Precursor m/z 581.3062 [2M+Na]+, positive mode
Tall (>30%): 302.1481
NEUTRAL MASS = 279.1583
FORMULA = C14H21N3O3
FRAGMENTS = 302.1481 C14H21N3NaO3+
INSTRUMENT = Bruker timsTOF Pro 2
COLLISION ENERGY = 40 eV
CCS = 244.8
